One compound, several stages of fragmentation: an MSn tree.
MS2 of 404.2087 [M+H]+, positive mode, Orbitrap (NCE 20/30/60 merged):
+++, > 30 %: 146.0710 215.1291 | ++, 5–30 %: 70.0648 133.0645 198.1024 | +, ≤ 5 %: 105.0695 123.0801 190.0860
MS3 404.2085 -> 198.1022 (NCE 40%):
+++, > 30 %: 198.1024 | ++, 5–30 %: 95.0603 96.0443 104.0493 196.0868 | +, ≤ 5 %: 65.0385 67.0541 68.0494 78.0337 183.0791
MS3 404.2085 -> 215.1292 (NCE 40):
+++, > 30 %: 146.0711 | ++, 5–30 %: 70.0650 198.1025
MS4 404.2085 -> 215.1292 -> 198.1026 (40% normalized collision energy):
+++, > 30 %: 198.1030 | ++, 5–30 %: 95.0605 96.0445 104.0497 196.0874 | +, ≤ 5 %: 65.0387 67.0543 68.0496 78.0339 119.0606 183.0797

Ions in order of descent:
C23H26N5O2+ -(C11H14N2O2)-> C12H12N3+
C23H26N5O2+ -(C11H11NO2)-> C12H15N4+ -(H3N)-> C12H12N3+
1. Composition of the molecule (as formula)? C23H25N5O2
2. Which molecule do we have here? 3,5-dimethyl-N-{2-oxo-2-[2-(3-phenyl-1H-1,2,4-triazol-5-yl)pyrrolidin-1-yl]ethyl}benzamide
3. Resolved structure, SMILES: c1ccc(-c2n[nH]c(C3CCCN3C(=O)CNC(=O)c3cc(C)cc(C)c3)n2)cc1
